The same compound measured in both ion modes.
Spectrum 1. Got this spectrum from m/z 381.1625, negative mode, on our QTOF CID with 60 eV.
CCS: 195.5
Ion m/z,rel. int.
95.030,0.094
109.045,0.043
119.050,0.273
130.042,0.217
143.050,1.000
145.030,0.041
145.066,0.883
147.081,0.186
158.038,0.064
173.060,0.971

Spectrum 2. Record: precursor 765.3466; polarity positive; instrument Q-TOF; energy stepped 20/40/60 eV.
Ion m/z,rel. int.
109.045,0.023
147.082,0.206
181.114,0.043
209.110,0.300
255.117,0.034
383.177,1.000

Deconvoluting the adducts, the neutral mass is 382.1698 from 381.1625 as [M-H]-, 382.1697 from 765.3466 as [2M+H]+.
Which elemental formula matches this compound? C22H23FN2O3
Which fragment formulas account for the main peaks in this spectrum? from the [M-H]- precursor, 173.060 C11H9O2-, 145.066 C10H9O-, 143.050 C10H7O-, 130.042 C9H6O-, 119.050 C8H7O-
Identify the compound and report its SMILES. O=C1CN(C(=O)C2CCCc3c(O)cccc32)CCN1Cc1cccc(F)c1
